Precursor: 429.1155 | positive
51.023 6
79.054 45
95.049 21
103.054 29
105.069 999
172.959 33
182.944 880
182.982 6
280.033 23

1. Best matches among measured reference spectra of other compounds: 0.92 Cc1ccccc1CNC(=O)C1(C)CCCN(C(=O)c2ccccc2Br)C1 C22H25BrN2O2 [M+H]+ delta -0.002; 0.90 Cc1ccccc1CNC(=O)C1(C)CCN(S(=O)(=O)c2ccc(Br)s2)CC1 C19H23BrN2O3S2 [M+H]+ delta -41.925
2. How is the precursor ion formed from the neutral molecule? [M+H]+
3. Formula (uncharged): C22H25BrN2O2
4. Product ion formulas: 182.944 C7H4BrO+; 105.069 C8H9+; 79.054 C6H7+
5. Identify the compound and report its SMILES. C(NC(=O)C1(C)CCCN(C(=O)c2cccc(Br)c2)C1)c1ccc(C)cc1
6. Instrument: Orbitrap ID-X
7. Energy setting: NCE 60
